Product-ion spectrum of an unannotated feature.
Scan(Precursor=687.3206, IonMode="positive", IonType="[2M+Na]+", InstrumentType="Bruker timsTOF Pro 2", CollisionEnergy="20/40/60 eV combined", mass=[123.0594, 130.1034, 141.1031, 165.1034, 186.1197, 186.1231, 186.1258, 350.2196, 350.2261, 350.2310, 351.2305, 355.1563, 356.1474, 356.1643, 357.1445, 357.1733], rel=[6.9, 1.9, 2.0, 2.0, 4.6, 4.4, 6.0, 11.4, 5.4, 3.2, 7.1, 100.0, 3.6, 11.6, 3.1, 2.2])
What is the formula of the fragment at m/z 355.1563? C17H24N4NaOS+
Assigned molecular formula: C17H24N4OS
Double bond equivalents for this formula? 8
Q: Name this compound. N-(1-cyclopentyl-1H-pyrazol-5-yl)-2-{methyl[(3-methylthiophen-2-yl)methyl]amino}acetamide
Top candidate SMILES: Cc1ccsc1CN(C)CC(=O)Nc1ccnn1C1CCCC1
